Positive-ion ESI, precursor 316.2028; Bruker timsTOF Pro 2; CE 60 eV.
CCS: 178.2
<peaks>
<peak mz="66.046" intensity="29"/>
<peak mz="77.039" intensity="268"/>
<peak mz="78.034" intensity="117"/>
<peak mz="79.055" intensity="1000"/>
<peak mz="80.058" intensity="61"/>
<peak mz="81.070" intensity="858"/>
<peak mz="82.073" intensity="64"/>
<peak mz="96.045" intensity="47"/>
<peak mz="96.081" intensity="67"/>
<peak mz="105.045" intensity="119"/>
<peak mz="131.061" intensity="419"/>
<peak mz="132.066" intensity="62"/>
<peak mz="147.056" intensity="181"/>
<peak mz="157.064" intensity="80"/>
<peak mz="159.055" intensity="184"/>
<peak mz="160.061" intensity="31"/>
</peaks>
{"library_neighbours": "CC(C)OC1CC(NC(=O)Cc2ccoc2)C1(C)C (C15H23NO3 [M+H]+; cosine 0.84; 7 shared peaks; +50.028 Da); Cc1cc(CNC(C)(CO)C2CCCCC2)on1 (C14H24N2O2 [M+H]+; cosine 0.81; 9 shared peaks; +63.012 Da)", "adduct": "[M+H]+", "neutral_mass": "315.1947", "formula": "C18H25N3O2", "groups": "tertiary amine; pyridine; pyrimidine", "smiles": "CCOC1CC(N(C)Cc2cc(=O)n3ccccc3n2)C1(C)C"}
